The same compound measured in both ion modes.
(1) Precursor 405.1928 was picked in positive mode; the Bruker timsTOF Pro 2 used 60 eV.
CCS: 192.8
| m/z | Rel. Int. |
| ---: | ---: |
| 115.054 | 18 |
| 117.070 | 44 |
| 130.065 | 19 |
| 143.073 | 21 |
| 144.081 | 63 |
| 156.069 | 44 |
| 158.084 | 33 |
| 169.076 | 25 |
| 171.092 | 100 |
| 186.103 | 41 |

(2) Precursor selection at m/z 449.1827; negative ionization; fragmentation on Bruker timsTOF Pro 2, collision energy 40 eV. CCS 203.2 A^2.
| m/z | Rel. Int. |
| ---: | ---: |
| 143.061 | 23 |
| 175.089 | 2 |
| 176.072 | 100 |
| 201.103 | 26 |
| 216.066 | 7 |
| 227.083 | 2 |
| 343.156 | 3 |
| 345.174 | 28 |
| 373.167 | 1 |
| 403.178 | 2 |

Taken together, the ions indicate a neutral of 404.1855 from 405.1928 as [M+H]+; 404.1845 from 449.1827 as [M+HCOO]-.
FORMULA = C23H24N4O3
FRAGMENTS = from the [M+HCOO]- precursor, 345.174 C21H21N4O-; 216.066 C12H10NO3-; 201.103 C12H13N2O-; 176.072 C10H10NO2-; 143.061 C9H7N2-
SMILES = CC(NC(=O)COc1cccc(N2CCCC2=O)c1)c1ccc(-n2ccnc2)cc1
